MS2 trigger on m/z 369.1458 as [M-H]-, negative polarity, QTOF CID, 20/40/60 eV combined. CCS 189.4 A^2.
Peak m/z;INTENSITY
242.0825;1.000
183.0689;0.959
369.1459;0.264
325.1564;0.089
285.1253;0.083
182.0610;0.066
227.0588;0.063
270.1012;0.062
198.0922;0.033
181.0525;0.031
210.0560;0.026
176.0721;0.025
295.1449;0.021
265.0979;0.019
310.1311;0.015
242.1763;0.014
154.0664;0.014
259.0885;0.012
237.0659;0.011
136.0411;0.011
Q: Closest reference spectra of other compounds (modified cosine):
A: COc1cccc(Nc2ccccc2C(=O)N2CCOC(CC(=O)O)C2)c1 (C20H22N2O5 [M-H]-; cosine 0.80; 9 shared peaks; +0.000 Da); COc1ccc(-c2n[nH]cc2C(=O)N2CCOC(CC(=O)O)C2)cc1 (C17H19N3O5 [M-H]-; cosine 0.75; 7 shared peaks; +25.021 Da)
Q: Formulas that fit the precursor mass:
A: C20H22N2O5 (+0.6 ppm), C18H24F2N2O2S (+1.1 ppm), C17H23FN2O6 (-2.5 ppm), C15H22F4N2O4 (+4.1 ppm), C16H26N4O2S2 (+9.1 ppm); 91 CHNOPSFCl formulas within 10 ppm
Q: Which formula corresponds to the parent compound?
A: C20H22N2O5
Q: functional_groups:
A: carboxylic acid, amide, methoxy, aniline nitrogen, benzene ring, morpholine
Q: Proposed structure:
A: COc1ccc(Nc2ccccc2C(=O)N2CCOC(CC(=O)O)C2)cc1
